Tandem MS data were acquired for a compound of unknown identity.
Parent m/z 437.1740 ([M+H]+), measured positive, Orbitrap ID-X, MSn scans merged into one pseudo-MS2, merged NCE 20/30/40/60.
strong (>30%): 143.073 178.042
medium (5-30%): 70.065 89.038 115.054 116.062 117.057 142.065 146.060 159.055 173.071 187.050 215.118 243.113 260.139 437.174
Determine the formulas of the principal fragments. 243.113 C14H15N2O2+, 215.118 C13H15N2O+, 187.050 C10H7N2O2+, 178.042 C10H9ClN+, 143.073 C10H9N+, 142.065 C10H8N+, 117.057 C8H7N+, 115.054 C9H7+. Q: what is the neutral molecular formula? C24H25ClN4O2. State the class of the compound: Benzodiazines. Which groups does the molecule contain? amide; benzene ring; indole; aryl chloride. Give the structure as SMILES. CC(C)Cn1nc(CC(=O)NCCc2c[nH]c3ccc(Cl)cc23)c2ccccc2c1=O.
